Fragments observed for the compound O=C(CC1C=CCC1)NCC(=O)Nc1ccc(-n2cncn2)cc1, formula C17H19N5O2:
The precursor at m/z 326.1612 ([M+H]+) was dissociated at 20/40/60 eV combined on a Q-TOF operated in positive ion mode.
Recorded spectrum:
+++ > 30 %: 187.062 326.162. ++ 5–30 %: 118.053 134.072 161.083 173.083 216.089 218.104.
